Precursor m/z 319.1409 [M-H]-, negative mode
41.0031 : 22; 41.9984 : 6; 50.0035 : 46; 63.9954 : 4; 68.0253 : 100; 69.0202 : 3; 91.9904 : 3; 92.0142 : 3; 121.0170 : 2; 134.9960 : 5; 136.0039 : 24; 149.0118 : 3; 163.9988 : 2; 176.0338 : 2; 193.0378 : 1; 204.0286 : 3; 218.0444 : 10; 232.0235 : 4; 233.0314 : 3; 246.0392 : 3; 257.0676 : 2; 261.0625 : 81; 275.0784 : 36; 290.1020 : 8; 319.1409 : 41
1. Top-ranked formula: C15H20N4O4
2. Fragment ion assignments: 290.1020 C13H14N4O4-, 275.0784 C12H11N4O4-, 261.0625 C11H9N4O4-, 68.0253 C2H2N3-, 41.9984 CNO-
3. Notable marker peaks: 41.9984 = cyanate
4. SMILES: CCOc1cc(C(=O)Nn2cnnc2)cc(OCC)c1OCC
5. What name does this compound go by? 3,4,5-triethoxy-N-(4H-1,2,4-triazol-4-yl)benzamide
6. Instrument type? Orbitrap ID-X, MSn scans merged into one pseudo-MS2
7. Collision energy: stepped or merged NCE 20/40/45/60
